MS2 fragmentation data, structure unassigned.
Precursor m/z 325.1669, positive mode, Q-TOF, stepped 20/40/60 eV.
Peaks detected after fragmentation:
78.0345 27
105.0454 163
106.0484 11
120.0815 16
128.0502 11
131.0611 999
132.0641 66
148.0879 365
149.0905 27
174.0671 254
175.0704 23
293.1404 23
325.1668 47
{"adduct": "[M+H]+", "formula": "C18H20N4O2", "smiles": "COC(CNC(=O)NCc1cn2ccccc2n1)c1ccccc1"}
